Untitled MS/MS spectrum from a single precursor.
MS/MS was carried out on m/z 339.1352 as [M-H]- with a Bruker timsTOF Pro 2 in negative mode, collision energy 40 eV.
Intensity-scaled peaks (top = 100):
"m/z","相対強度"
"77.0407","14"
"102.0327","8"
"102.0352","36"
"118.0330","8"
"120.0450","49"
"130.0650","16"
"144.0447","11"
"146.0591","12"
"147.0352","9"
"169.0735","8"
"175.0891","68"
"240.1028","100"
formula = C19H20N2O4
name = 3-[2-(2-methoxyphenyl)piperazine-1-carbonyl]benzoic acid
smiles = c1cc(C(=O)O)cc(C(=O)N2CCNCC2c2ccccc2OC)c1
